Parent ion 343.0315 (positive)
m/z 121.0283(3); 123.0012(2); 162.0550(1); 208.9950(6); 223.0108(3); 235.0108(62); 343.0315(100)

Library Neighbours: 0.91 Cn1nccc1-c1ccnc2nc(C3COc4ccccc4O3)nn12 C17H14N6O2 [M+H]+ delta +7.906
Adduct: [M+H]+
Formula: C15H10N4O2S2
Fragments: 235.0108 C9H7N4S2+, 223.0108 C8H7N4S2+, 208.9950 C7H5N4S2+, 121.0283 C7H5O2+
Rdbe: 13
Smiles: c1csc(-c2nn3c(C4COc5ccccc5O4)nnc3s2)c1
Instrument: Orbitrap ID-X
Collision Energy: 20% (normalized)
